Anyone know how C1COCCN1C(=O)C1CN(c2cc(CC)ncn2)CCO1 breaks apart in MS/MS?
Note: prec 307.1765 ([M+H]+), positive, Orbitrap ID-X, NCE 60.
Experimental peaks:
> 30 %	192.113 [C10H14N3O+]; 136.087 [C7H10N3+]; 150.103 [C8H12N3+]; 307.177 [C15H23N4O3+]; 164.118 [C9H14N3+]
5–30 %	123.092 [C7H11N2+]; 149.071 [C8H9N2O+]; 137.095 [C7H11N3+]
